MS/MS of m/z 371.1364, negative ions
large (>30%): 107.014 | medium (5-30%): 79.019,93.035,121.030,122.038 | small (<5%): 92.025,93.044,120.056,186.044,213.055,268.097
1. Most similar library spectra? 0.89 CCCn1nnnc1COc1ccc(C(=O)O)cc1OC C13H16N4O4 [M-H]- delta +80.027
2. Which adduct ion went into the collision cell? [M-H]-
3. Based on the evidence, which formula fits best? C18H20N4O5
4. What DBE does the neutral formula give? 11
5. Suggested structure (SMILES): COc1cc(C(=O)O)ccc1OCC(=O)N1CCN(c2ncccn2)CC1
6. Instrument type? Bruker timsTOF Pro 2
7. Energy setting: 60 eV
8. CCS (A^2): 194.2
